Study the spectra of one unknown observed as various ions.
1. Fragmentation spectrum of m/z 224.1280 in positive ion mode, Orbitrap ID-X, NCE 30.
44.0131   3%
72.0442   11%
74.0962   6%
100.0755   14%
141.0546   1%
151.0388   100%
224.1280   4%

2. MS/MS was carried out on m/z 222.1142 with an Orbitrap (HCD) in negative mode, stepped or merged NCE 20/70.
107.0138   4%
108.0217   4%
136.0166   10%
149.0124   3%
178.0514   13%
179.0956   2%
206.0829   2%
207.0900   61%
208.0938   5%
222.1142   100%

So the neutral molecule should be 223.1207 from 224.1280 as [M+H]+; 223.1215 from 222.1142 as [M-H]-.
Formula: C12H17NO3
Fragments: from the [M+H]+ precursor, 151.0388 C8H7O3+; 100.0755 C5H10NO+; 74.0962 C4H12N+; 72.0442 C3H6NO+
Smiles: CCN(CC)C(=O)c1ccc(O)c(OC)c1
Name: Ethamivan
